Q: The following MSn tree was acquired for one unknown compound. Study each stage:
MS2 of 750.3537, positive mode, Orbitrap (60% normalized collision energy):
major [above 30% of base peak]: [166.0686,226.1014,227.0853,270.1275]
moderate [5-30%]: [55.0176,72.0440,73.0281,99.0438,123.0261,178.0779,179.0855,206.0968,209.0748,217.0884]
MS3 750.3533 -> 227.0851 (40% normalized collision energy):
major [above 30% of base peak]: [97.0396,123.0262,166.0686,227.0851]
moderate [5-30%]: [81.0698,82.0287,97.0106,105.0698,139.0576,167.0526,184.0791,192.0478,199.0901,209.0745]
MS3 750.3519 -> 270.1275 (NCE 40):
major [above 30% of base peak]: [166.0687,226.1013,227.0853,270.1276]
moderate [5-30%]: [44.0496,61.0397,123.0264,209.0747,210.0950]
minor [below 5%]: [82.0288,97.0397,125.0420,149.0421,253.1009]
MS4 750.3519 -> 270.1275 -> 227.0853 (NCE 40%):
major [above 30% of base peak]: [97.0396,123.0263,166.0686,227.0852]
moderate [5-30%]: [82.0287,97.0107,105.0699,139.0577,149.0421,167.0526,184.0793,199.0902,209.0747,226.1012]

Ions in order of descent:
C39H52N5O8S+ -(C29H37N3O6)-> C10H15N2O2S+
Adduct	[M+H]+
Formula	C39H51N5O8S
Smiles	O=C(CCCCC1SCC2NC(=O)NC21)NCCOCCOCCOCCOCCC(=O)NCCC(=O)N1Cc2ccccc2C#Cc2ccccc21
Name	DBCO-PEG4-Biotin
